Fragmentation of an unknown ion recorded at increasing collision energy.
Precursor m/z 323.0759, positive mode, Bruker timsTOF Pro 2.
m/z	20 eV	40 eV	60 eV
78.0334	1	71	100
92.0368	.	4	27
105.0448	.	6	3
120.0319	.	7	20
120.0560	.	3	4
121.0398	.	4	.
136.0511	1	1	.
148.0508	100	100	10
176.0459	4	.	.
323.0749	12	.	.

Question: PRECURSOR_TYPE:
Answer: [M+H]+
Question: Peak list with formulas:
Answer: 148.0508 C7H6N3O+
Question: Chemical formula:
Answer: C14H9F3N4O2
Question: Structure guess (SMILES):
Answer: O=C(Cn1nc2ccccn2c1=O)Nc1ccc(F)c(F)c1F
